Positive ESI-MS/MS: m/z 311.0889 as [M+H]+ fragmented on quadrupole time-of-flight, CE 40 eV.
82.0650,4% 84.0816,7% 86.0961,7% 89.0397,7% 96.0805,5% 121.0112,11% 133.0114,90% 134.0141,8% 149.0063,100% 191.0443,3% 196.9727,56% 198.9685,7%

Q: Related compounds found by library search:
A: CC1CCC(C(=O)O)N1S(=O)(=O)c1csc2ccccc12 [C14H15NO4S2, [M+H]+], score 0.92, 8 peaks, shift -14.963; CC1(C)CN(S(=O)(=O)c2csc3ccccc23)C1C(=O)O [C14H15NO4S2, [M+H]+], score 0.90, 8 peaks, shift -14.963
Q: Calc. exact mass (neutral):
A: 310.0810
Q: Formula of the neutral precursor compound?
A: C14H18N2O2S2
Q: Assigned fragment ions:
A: 196.9727 C8H5O2S2+; 133.0114 C8H5S+; 96.0805 C6H10N+; 86.0961 C5H12N+; 84.0816 C5H10N+
Q: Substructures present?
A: tertiary amine, sulfonamide, benzene ring, thiophene
Q: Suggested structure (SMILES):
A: c1ccc2c(S(=O)(=O)N3CC(CN(C)C)C3)csc2c1
